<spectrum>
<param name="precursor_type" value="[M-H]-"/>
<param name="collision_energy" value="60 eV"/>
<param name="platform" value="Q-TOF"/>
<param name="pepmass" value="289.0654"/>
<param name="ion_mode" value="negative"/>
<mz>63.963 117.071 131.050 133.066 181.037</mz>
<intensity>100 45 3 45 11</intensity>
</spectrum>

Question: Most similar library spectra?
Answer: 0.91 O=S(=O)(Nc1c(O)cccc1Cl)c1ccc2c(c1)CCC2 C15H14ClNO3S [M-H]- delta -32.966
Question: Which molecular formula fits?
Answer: C14H14N2O3S
Question: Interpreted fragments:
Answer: 117.071 C9H9-, 63.963 O2S-
Question: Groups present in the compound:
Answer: sulfonamide, benzene ring, pyridine
Question: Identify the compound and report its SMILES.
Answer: C1Cc2ccc(S(=O)(=O)Nc3cccnc3O)cc2C1
Question: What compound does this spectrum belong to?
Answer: N-(2-hydroxypyridin-3-yl)-2,3-dihydro-1H-indene-5-sulfonamide
